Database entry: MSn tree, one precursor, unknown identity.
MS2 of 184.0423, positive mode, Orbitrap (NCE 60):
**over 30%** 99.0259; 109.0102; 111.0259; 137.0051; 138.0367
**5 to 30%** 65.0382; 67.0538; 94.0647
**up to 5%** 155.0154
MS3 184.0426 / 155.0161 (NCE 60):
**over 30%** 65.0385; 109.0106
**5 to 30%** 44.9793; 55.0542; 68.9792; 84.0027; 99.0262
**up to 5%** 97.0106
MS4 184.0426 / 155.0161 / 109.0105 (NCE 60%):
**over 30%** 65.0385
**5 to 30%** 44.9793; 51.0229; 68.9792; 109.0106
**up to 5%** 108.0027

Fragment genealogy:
C8H10NO2S+, minus CH3N gives C7H7O2S+, minus CH2O2 gives C6H5S+
Q: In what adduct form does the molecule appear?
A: [M+H]+
Q: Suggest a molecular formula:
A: C8H9NO2S
Q: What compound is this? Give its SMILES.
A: O=C(O)C1NCCc2sccc21
